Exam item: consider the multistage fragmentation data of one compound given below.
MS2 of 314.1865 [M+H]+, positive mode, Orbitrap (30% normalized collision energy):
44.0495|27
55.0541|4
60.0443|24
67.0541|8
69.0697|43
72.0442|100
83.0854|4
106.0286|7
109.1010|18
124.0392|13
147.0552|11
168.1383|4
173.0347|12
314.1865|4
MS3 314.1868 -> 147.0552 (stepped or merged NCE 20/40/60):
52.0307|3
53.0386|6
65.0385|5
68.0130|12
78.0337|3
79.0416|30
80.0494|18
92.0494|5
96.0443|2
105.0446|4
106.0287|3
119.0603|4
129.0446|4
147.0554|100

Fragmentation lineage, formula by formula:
C18H24N3O2+ -(C10H17NO)-> C8H7N2O+
Q: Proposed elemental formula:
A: C18H23N3O2
Q: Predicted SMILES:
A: CN(CCC1CCCCC1)C(=O)c1cc(-c2cccnc2)on1
